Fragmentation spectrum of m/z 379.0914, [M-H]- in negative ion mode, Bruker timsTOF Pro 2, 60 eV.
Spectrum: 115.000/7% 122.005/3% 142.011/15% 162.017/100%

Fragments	162.017 C6H3F3NO-; 142.011 C6H2F2NO-
Formula	C18H15F3N2O4
Smiles	FC(F)(F)c1ccc(Oc2ccc(C(=O)N3CCCC3C(=O)O)cc2)nc1
